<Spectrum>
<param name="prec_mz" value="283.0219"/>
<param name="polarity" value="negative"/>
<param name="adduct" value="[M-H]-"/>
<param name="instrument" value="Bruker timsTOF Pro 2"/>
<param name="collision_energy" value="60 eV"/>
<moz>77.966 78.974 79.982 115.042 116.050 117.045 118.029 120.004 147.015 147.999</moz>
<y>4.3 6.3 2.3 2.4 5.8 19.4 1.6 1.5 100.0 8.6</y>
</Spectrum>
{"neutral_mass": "284.0289", "precursor_ion": "C11H11N2O3S2-", "fragments": "78.974 HNO2S-; 77.966 NO2S-", "formula": "C11H12N2O3S2", "rdbe": "7", "groups": "methoxy, sulfonamide, benzene ring, thiazole", "smiles": "COCc1nc(-c2ccc(S(N)(=O)=O)cc2)cs1"}
